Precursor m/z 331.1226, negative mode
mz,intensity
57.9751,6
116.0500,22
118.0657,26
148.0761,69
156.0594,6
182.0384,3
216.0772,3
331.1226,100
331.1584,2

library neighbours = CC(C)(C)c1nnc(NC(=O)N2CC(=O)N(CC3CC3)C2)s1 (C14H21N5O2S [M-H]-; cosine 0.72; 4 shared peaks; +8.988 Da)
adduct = [M-H]-
candidate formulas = C16H20N4O2S (-2.5 ppm), C8H19ClF2N8O2 (+3.4 ppm), C10H25ClN4O4S (+4.1 ppm), C13H22Cl2N6 (+4.7 ppm); 33 CHNOPSFCl formulas within 5 ppm
formula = C16H20N4O2S
fragments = 182.0384 C7H8N3OS-; 156.0594 C6H10N3S-; 148.0761 C9H10NO-; 118.0657 C8H8N-; 116.0500 C8H6N-
smiles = CCCCc1nnc(NC(=O)N2CC(CO)c3ccccc32)s1
instrument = Orbitrap ID-X
collision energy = NCE 20/30/60 merged
